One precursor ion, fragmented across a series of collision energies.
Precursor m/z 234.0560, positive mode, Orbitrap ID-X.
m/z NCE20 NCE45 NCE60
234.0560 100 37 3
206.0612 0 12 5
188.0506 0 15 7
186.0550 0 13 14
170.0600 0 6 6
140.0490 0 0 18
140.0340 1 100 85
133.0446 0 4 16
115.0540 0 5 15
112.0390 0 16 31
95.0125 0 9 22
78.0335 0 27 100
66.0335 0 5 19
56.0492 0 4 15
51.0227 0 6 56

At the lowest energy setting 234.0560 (C12H9FNO3+) is the base peak; at the highest, 78.0335 (C5H4N+) is.
- Adduct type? [M+H]+
- What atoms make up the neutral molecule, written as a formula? C12H8FNO3
- Propose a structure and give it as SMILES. O=C(O)c1ccc(Oc2ccccc2F)nc1
- Title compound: 6-(2-fluorophenoxy)pyridine-3-carboxylic acid
